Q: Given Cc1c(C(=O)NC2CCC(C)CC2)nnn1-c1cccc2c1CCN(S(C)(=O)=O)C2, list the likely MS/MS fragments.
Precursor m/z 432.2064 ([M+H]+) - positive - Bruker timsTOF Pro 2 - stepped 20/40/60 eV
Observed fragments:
dominant: 144.081, 184.081, 251.086, 336.113, 432.207. intermediate: 158.096, 185.101, 319.087.
CCS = 210.7
